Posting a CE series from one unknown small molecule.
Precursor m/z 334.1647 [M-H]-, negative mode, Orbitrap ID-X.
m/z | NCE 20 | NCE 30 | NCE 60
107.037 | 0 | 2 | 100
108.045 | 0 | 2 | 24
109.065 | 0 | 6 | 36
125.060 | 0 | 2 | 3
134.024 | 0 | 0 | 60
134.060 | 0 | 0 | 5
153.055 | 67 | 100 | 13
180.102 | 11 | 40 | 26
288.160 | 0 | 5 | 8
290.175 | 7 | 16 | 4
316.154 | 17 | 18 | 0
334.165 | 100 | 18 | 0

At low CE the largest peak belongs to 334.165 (C18H24NO5-); by high CE, 107.037 (C6H5NO-) is largest.
1. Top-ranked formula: C18H25NO5
2. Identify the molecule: 2-{[3-(2-ethoxyethoxy)anilino]carbonyl}cyclohexanecarboxylic acid
3. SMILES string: CCOCCOc1cccc(NC(=O)C2CCCCC2C(=O)O)c1
